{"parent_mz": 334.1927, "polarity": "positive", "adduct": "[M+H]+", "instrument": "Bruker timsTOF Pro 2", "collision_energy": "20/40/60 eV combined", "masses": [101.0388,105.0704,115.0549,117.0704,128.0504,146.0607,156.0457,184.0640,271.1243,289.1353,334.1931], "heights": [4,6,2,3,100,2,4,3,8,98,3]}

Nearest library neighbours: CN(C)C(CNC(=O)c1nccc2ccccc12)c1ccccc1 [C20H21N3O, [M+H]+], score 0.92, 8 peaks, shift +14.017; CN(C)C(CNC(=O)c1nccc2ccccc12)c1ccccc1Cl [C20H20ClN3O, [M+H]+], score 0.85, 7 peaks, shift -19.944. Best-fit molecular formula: C21H23N3O. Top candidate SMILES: Cc1ccc(C(CNC(=O)c2nccc3ccccc23)N(C)C)cc1.
